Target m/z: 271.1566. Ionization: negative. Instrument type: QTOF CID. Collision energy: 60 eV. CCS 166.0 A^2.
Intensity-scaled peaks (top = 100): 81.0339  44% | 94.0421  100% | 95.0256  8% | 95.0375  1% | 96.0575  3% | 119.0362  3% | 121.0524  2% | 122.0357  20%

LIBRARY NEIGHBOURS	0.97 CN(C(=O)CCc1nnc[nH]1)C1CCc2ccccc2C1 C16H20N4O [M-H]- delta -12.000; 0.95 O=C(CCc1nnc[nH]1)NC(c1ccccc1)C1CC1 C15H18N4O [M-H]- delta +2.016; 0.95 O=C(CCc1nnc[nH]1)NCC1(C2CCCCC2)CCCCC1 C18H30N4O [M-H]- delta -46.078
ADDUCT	[M-H]-
CANDIDATE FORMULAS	C15H20N4O (+0.6 ppm), C12H21FN4O2 (-3.6 ppm), C8H17FN10 (+6.3 ppm); 10 CHNOPSFCl formulas within 10 ppm
FORMULA	C15H20N4O
RDBE	8
SMILES	CCN(Cc1ccccc1C)C(=O)CCc1nnc[nH]1
NAME	N-ethyl-N-[(2-methylphenyl)methyl]-3-(4H-1,2,4-triazol-3-yl)propanamide
